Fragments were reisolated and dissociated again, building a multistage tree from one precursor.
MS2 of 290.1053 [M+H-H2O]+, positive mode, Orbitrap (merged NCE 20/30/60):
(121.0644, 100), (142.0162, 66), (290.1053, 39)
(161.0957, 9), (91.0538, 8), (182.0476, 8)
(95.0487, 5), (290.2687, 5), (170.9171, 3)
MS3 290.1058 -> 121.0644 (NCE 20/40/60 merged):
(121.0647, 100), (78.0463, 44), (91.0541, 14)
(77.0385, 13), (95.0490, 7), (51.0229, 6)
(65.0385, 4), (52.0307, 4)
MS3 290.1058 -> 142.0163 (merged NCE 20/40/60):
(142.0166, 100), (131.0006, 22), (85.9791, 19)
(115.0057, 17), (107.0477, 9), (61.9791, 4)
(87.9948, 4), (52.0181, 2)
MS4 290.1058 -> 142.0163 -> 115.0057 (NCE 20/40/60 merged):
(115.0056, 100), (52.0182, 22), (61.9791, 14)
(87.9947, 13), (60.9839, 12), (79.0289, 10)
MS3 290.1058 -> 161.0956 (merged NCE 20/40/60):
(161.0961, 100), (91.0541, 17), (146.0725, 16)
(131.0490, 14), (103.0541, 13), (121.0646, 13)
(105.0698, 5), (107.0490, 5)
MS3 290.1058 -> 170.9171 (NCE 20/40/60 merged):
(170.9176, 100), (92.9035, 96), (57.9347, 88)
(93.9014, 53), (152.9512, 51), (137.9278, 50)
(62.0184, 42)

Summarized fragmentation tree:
C15H17ClN3O+ -(C7H8ClN3)-> C8H9O+
C15H17ClN3O+ -(C10H12O)-> C5H5ClN3+ -(CHN)-> C4H4ClN2+
C15H17ClN3O+ -(C4H4ClN3)-> C11H13O+
Formula	C15H18ClN3O2
Smiles	COc1ccc(CC(C)(O)CNc2ncc(Cl)cn2)cc1
